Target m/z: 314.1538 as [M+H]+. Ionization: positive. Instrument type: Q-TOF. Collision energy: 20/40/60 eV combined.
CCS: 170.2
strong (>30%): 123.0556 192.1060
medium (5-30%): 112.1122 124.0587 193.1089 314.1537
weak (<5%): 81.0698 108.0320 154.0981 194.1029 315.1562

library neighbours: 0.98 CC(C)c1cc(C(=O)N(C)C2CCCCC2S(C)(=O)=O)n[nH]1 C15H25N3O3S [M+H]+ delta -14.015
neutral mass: 313.1460
formula: C14H23N3O3S
fragments: 192.1060 C8H18NO2S+, 154.0981 C7H12N3O+, 123.0556 C6H7N2O+, 112.1122 C7H14N+, 81.0698 C6H9+
rdbe: 5
groups: amide, sulfone, pyrazole
name: 3-ethyl-N-(2-methanesulfonylcyclohexyl)-N-methyl-1H-pyrazole-5-carboxamide
smiles: CCc1cc(C(=O)N(C)C2CCCCC2S(C)(=O)=O)[nH]n1
